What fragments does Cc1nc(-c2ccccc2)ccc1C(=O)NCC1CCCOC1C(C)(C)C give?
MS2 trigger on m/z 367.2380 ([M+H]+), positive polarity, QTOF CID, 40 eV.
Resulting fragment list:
168.0816 = 19 "C12H10N+"; 169.0888 = 10 "C12H11N+"; 196.0762 = 100 "C13H10NO+"; 198.0921 = 10 "C13H12NO+"; 213.1034 = 4 "C13H13N2O+"; 225.1030 = 5 "C14H13N2O+"; 253.1345 = 2 "C16H17N2O+"; 367.2387 = 73 "C23H31N2O2+"
